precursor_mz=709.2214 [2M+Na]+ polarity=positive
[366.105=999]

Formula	C18H18FN3OS
Instrument	Bruker timsTOF Pro 2
Collision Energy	20/40/60 eV combined
Ccs	252.7
